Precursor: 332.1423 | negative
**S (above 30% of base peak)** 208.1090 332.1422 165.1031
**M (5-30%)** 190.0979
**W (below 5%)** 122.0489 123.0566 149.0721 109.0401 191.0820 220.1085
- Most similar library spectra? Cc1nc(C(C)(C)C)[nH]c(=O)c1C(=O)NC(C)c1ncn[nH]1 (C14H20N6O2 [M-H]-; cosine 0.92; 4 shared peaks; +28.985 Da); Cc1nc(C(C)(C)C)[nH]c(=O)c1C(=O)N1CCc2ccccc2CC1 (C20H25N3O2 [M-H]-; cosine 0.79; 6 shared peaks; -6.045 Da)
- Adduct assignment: [M-H]-
- Which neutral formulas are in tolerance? C14H21F2N3O4 (-1.3 ppm), C17H20FN3O3 (+2.1 ppm), C15H25FNO4P (-2.8 ppm), C8H25FN7O2PS (-4.9 ppm), C20H19N3O2 (+5.6 ppm); 48 CHNOPSFCl formulas within 10 ppm
- Molecular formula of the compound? C17H20FN3O3
- Precursor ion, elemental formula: C17H19FN3O3-
- Total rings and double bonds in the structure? 9
- Elucidated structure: Cc1nc(C(C)(C)C)[nH]c(=O)c1C(=O)NCc1ccc(O)c(F)c1
- Instrument: Bruker timsTOF Pro 2
- Energy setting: stepped 20/40/60 eV
- CCS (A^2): 187.0
